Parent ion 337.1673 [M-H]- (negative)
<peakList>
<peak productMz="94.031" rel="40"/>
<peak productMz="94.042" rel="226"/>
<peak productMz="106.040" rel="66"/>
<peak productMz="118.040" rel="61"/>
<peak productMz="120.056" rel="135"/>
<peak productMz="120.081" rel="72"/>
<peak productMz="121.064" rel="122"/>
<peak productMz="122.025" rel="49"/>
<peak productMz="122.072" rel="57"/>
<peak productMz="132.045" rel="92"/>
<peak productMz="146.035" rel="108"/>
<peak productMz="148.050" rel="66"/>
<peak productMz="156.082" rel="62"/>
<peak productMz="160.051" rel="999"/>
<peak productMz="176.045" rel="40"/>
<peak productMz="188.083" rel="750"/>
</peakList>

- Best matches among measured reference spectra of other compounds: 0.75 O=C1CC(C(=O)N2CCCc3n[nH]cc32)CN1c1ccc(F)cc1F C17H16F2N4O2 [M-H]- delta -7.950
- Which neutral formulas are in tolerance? C19H22N4O2 (+0.9 ppm), C11H26N6O4S (+2.8 ppm), C15H30O6S (-5.1 ppm), C14H20F2N8 (-9.8 ppm); 39 CHNOPSFCl formulas within 10 ppm
- What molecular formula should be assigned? C19H22N4O2
- Which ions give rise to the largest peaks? 188.083 C10H10N3O-, 160.051 C8H6N3O-, 94.042 C4H4N3-
- Which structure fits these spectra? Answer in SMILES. C(=O)(C1CC(=O)N(c2ccccc2CC)C1)N1CCCc2n[nH]cc21
- MS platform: Bruker timsTOF Pro 2
- Which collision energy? 60 eV
- Collision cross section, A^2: 187.4
